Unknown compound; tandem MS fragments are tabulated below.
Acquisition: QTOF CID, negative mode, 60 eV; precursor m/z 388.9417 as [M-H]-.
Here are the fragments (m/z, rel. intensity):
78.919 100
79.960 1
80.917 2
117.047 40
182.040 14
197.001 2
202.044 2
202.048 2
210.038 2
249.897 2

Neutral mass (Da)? 389.9485
Precursor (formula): C13H8BrF2N2O3S-
Product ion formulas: 78.919 Br-
Fragment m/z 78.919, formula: Br-
The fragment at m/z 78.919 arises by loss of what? C13H8F2N2O3S
Characteristic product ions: 78.919 = bromide
Neutral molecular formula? C13H9BrF2N2O3S
In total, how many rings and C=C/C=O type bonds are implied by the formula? 9
Annotated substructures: amide; aniline nitrogen; sulfonamide; benzene ring; aryl fluoride; aryl bromide
SMILES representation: NC(=O)c1ccccc1NS(=O)(=O)c1c(F)cc(F)cc1Br
